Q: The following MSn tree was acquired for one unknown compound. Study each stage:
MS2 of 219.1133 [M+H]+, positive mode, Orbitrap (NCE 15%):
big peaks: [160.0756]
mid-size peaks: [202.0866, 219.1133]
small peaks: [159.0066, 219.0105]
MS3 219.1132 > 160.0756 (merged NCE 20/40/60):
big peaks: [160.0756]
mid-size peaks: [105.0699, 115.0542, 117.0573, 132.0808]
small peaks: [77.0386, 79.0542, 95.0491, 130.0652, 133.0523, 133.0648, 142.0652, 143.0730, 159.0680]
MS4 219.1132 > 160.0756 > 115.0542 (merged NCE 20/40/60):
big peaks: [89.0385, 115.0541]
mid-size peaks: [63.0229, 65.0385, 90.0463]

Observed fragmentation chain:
C12H15N2O2+ -(C2H5NO)-> C10H10NO+ -(CH3NO)-> C9H7+
1. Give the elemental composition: C12H14N2O2
2. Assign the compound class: Hydroxyindoles
3. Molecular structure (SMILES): c1[nH]c2ccc(O)cc2c1CCNC(C)=O
4. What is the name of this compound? N-Acetyl-5-hydroxytryptamine
5. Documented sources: Homo sapiens
